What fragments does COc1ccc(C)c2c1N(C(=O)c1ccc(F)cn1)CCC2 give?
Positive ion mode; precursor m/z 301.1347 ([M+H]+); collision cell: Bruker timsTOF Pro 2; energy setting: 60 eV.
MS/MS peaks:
(75.0110; 3)
(76.0187; 18) C5H2N+
(91.0547; 6) C7H7+
(96.0248; 100) C5H3FN+
(115.0548; 11) C9H7+
(117.0702; 37) C9H9+
(121.0651; 6) C8H9O+
(134.0604; 8) C8H8NO+
(134.0967; 8) C9H12N+
(144.0810; 15) C10H10N+
(145.0650; 29) C10H9O+
(146.0608; 24)
(147.0680; 28) C9H9NO+
(160.0760; 6) C10H10NO+
(161.0834; 5) C10H11NO+
(162.0917; 95) C10H12NO+
